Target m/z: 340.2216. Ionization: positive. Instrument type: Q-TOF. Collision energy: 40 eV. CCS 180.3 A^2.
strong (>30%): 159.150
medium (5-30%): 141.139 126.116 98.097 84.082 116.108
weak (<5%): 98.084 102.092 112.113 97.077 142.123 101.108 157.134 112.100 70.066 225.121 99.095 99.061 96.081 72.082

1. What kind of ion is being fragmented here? [M+H]+
2. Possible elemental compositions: C17H32ClF2NO (+0.8 ppm), C15H28F3N3O2 (+2.8 ppm), C17H29N3O4 (-4.4 ppm), C13H33N5OS2 (+4.9 ppm), C15H34ClN3OS (+9.5 ppm); 24 CHNOPSFCl formulas within 10 ppm
3. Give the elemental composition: C15H28F3N3O2
4. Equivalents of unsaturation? 2
5. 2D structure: CCC(C)C(NC(=O)N1CCN(CC(C)O)CC1C)C(F)(F)F
6. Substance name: 4-(2-hydroxypropyl)-2-methyl-N-(1,1,1-trifluoro-3-methylpentan-2-yl)piperazine-1-carboxamide
